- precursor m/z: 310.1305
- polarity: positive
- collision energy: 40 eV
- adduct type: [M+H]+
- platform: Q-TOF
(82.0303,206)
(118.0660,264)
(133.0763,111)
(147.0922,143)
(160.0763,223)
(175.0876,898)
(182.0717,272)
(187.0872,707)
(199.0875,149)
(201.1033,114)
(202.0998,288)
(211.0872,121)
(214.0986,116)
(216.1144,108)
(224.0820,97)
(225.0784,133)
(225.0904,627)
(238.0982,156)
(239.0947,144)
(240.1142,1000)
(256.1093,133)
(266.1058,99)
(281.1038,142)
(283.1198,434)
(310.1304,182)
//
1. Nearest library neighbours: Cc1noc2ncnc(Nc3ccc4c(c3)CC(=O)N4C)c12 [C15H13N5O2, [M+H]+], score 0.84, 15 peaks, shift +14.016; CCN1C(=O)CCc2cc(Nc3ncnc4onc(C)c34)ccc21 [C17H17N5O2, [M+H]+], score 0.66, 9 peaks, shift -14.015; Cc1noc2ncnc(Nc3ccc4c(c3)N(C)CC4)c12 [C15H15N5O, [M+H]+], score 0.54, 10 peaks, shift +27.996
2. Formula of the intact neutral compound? C16H15N5O2
3. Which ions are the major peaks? 283.1198 C15H15N4O2+, 175.0876 C10H11N2O+, 160.0763 C10H10NO+, 118.0660 C8H8N+, 82.0303 C4H4NO+
4. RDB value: 12
5. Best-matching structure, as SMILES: c1(Nc2ncnc3onc(C)c23)ccc2c(c1)CCC(=O)N2C
